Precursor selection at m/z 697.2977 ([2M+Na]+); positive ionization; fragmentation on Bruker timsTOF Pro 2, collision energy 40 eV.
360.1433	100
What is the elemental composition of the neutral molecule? C18H19N5O2
Q: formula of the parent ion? C36H38N10NaO4+
